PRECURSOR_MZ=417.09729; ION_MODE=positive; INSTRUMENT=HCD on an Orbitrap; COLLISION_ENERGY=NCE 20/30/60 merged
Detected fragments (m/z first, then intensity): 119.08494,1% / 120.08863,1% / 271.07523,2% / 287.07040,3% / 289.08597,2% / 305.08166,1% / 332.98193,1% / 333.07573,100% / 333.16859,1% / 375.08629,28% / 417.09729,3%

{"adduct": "[M+H]+", "formula": "C24H16O7", "class": "Organoheterocyclic compounds > Benzopyrans > 1-benzopyrans", "groups": "ester; lactone; benzene ring", "smiles": "CC(=O)Oc1ccc2c(c1)Oc1cc(OC(C)=O)ccc1C21OC(=O)c2ccccc21", "name": "Fluorescein diacetate"}
